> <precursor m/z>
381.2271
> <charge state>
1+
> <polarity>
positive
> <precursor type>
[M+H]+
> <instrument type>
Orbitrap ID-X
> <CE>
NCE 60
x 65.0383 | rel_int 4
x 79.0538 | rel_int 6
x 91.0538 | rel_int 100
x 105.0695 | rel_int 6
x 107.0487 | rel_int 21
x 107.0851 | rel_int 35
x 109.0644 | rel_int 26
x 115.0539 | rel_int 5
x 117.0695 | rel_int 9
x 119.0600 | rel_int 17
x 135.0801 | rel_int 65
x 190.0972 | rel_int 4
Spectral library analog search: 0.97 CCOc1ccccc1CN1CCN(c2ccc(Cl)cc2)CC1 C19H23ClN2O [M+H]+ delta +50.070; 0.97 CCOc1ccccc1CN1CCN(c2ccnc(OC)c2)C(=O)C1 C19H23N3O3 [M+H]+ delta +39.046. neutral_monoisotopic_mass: 380.2212. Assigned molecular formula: C22H28N4O2. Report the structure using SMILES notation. CCOc1ccccc1CNC1CCN(c2ccc(C(=O)NC3CC3)cn2)C1. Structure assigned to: N-CYCLOPROPYL-6-(3-{[(2-ETHOXYPHENYL)METHYL]AMINO}PYRROLIDIN-1-YL)PYRIDINE-3-CARBOXAMIDE.
